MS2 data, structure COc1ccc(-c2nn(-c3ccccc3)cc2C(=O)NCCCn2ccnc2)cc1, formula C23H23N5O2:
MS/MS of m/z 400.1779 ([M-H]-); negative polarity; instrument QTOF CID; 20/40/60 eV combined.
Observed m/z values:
mz_values <- c(67.030, 116.050, 118.030, 143.061, 150.069, 157.040, 233.069, 234.081, 249.103, 400.179)
intensity_values <- c(36, 129, 39, 24, 26, 44, 81, 842, 999, 868)
Collision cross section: 209.2
